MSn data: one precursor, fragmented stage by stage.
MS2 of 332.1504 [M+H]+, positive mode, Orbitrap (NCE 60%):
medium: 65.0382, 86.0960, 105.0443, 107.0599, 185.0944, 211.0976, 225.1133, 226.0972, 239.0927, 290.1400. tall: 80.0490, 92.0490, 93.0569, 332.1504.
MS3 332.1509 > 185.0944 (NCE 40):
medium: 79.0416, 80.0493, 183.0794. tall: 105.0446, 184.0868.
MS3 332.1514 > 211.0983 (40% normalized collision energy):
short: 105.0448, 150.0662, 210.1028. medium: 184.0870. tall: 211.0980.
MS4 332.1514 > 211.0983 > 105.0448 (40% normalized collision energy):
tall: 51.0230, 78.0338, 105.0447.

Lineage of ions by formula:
C19H18N5O+ -(C8H7N2O)-> C11H11N3+
C19H18N5O+ -(C7H7NO)-> C12H11N4+ -(C6H6N2)-> C6H5N2+
Write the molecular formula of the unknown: C19H17N5O. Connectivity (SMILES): c1ccc(-c2nc(C)c3c(n2)N(Cc2ccncc2)C(=O)CC3)cn1. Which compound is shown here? 4-METHYL-2-(PYRIDIN-3-YL)-8-[(PYRIDIN-4-YL)METHYL]-5H,6H,7H,8H-PYRIDO[2,3-D]PYRIMIDIN-7-ONE.
